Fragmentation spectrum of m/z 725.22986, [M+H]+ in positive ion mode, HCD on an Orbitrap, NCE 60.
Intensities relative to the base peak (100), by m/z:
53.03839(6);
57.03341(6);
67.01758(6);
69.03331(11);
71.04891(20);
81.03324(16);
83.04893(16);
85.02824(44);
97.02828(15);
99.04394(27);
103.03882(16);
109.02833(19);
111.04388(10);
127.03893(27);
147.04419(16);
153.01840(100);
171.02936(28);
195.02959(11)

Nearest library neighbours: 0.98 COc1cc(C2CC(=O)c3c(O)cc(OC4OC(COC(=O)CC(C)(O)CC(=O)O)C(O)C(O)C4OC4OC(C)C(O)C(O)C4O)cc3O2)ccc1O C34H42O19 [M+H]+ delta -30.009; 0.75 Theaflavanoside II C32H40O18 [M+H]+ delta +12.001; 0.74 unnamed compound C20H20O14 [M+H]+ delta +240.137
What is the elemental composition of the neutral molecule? C33H40O18
What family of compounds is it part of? Flavonoid glycosides
Which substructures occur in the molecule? carboxylic acid; ester; ketone; phenol; alcohol; glycoside; benzene ring
Library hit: Melitidin
Propose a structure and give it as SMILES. C1C(=O)c2c(O)cc(OC3OC(COC(=O)CC(C)(O)CC(=O)O)C(O)C(O)C3OC3OC(C)C(O)C(O)C3O)cc2OC1c1ccc(O)cc1
Where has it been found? Citrus reticulata, Citrus deliciosa
